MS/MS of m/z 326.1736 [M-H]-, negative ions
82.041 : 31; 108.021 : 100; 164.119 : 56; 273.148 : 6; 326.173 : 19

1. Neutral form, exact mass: 327.1808
2. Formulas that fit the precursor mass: C16H21N7O (+0.4 ppm), C18H24F3NO (-0.4 ppm), C13H22FN7O2 (-3.1 ppm), C11H21F4N7 (+4.3 ppm); 29 CHNOPSFCl formulas within 10 ppm
3. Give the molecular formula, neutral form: C16H21N7O
4. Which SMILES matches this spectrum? c1c(C2CCCC2)nn(C)c1NC(=O)Nc1ccn(CCC#N)n1
5. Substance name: 1-[1-(2-cyanoethyl)-1H-pyrazol-3-yl]-3-(3-cyclopentyl-1-methyl-1H-pyrazol-5-yl)urea
6. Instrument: Bruker timsTOF Pro 2
7. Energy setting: 20 eV
8. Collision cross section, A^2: 205.8
